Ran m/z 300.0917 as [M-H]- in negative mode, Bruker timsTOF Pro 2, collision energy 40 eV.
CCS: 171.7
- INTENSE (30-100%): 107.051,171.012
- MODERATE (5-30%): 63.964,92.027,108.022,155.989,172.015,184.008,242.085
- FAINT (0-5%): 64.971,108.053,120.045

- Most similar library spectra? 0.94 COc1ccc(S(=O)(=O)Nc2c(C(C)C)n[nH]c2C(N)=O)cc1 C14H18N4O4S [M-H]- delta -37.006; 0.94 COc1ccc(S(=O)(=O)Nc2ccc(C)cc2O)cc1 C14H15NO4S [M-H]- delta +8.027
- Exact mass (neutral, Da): 301.0984
- Which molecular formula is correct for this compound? C13H19NO5S
- Major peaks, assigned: 242.085 C11H16NO3S-; 184.008 C7H6NO3S-; 171.012 C7H7O3S-; 155.989 C6H4O3S-; 107.051 C7H7O-; 92.027 C6H4O-; 63.964 O2S-
- Identify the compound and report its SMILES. COc1ccc(S(=O)(=O)N(CC(=O)O)CC(C)C)cc1
